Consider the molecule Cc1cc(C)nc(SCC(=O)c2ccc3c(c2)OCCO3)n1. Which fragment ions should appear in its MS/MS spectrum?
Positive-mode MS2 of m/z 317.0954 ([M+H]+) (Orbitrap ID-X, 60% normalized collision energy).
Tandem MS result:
| m/e | RA | label |
| --- | --- | --- |
| 79.054 | 6 | C6H7+ |
| 94.065 | 30 |  |
| 107.012 | 15 | C6H3O2+ |
| 149.059 | 37 | C9H9O2+ |
| 153.048 | 46 | C7H9N2S+ |
| 163.038 | 100 | C9H7O3+ |
| 163.050 | 15 |  |
| 243.059 | 10 | C13H11N2OS+ |
